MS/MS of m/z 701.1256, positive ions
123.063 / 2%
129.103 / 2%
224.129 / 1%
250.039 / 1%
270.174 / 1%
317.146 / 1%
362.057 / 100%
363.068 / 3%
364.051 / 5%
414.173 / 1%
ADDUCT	[2M+Na]+
FORMULA	C17H13N3O3S
FRAGMENTS	362.057 C17H13N3NaO3S+
SMILES	O=C1CC(C(=O)Nc2ccc(-c3nc4ccccc4s3)cn2)CO1
INSTRUMENT	Bruker timsTOF Pro 2
COLLISION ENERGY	stepped 20/40/60 eV
CCS	255.6
